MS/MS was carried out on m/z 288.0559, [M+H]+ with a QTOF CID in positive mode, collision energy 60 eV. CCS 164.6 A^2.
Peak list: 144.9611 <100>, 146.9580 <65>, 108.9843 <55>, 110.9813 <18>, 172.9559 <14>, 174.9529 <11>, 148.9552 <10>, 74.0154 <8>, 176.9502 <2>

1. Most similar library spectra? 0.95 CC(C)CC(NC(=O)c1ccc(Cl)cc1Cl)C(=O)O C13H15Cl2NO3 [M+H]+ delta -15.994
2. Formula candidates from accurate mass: C13H15Cl2NO2 (+2.2 ppm), C7H10ClN9S (+6.2 ppm), C10H19Cl2NO2S (-9.5 ppm); 43 CHNOPSFCl formulas within 10 ppm
3. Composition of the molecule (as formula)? C13H15Cl2NO2
4. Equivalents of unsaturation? 6
5. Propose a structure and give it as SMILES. O=C(c1ccc(Cl)c(Cl)c1)N1CCC(CO)CC1
